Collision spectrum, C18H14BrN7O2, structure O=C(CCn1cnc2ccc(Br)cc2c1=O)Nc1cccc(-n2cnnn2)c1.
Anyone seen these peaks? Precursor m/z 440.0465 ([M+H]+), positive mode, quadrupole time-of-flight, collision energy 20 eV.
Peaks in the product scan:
# mass/charge int annotation
1 134.072 4
2 170.072 9 C10H8N3+
3 188.082 63 C10H10N3O+
4 224.966 61 C8H6BrN2O+
5 278.977 100 C11H8BrN2O2+
6 412.039 15
7 440.047 10 C18H15BrN7O2+
Ion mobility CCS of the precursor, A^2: 188.3
